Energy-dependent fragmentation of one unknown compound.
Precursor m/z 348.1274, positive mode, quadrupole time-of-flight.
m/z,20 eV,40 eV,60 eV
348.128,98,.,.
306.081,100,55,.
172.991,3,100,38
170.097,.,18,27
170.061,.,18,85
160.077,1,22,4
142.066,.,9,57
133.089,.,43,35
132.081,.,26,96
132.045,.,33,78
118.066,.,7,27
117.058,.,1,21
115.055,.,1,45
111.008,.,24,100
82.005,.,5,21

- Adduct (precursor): [M+H]+
- Which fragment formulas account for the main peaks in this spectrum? 306.081 C15H16NO4S+; 172.991 C6H5O4S+; 170.097 C12H12N+; 160.077 C10H10NO+; 142.066 C10H8N+; 133.089 C9H11N+; 132.081 C9H10N+; 132.045 C8H6NO+
- Formula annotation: C18H21NO4S
- Suggested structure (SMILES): CC(C)c1ccc2c(c1)CCCN2C(=O)c1ccc(S(C)(=O)=O)o1
- Give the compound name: 1-(5-methanesulfonylfuran-2-carbonyl)-6-(propan-2-yl)-1,2,3,4-tetrahydroquinoline
